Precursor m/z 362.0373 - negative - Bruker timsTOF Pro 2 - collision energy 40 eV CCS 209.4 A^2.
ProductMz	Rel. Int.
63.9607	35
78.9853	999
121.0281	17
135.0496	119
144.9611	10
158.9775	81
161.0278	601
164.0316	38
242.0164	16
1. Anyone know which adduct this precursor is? [M-H]-
2. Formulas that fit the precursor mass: C11H9ClF3N7O2 (-3.5 ppm), C15H19Cl2NO3S (-4.7 ppm), C10H19Cl2N3O5S (+6.4 ppm), C8H10ClF4N7O3 (-6.6 ppm), C10H12F2N7O2PS (-9.1 ppm); 136 CHNOPSFCl formulas within 10 ppm
3. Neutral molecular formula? C15H19Cl2NO3S
4. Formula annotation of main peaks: 161.0278 C6H9O3S-; 158.9775 C7H5Cl2-; 135.0496 C5H11O2S-; 78.9853 CH3O2S-; 63.9607 O2S-
5. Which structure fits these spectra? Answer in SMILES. CC(C)(C)S(=O)(=O)CC(=O)NC1CC1c1ccc(Cl)cc1Cl
6. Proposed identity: N-[(1R,2S)-2-(2,4-dichlorophenyl)cyclopropyl]-2-(2-methylpropane-2-sulfonyl)acetamide
